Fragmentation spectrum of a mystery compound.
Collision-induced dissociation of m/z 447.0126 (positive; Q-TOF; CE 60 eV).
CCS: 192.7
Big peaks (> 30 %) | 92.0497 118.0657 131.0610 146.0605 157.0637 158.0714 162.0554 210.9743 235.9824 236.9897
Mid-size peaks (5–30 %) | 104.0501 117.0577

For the [M+H]+ case the neutral comes to 447.0126 - 1.0073 = 446.0053 Da.
Allowing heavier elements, C18H15BrN4O3S fits at +1.1 ppm (RDBE 13).
Diagnostic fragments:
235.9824 C9H7BrN3+, loss of C9H9NO3S
158.0714 C9H8N3+, loss of C9H8BrNO3S
146.0605 C9H8NO+, loss of C9H8BrN3O2S
118.0657 C8H8N+, loss of C10H8BrN3O3S
92.0497 C6H6N+, loss of C12H10BrN3O3S
Give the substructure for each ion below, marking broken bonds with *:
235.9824 *Nc1c(Br)cnn1-c1ccccc1
158.0714 *Nc1c(*)cnn1-c1ccccc1
146.0605 *c1ccc2c(c1)CCC(=O)N2
All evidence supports C18H15BrN4O3S with the connectivity C1(=O)CCc2cc(S(=O)(=O)Nc3c(Br)cnn3-c3ccccc3)ccc2N1.
